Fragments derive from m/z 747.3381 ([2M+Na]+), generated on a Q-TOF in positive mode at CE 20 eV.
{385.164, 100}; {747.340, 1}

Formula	C21H22N4O2
Fragments	385.164 C21H22N4NaO2+
